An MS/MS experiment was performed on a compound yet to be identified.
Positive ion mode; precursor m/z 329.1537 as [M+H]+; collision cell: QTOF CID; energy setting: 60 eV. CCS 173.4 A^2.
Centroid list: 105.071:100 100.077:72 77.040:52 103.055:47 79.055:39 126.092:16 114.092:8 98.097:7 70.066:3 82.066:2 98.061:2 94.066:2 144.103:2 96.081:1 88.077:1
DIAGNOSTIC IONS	100.077 = methylene-morpholinium, 77.040 = phenyl
FORMULA	C15H24N2O4S
RDBE	5
GROUPS	alcohol, tertiary amine, sulfonamide, benzene ring, morpholine
SMILES	C(O)(CNS(=O)(=O)c1ccccc1CC)CN1CCOCC1
NAME	2-ethyl-N-[2-hydroxy-3-(morpholin-4-yl)propyl]benzene-1-sulfonamide
